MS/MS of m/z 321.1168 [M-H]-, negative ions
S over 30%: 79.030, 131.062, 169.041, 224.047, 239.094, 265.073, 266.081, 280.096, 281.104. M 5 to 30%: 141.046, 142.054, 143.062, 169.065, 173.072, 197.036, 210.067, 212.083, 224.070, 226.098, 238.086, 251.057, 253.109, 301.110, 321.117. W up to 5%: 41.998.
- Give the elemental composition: C15H16F2N4O2
- Name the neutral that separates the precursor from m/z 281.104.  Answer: F2H2
- Predicted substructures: amide; benzene ring; pyrazole
- Elucidated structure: CC(=O)Nc1cc(C(=O)Nc2cnn(C)c2C(F)F)ccc1C
- MS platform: Orbitrap ID-X, MSn scans merged into one pseudo-MS2
- Collision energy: NCE 20/30/40/60 merged
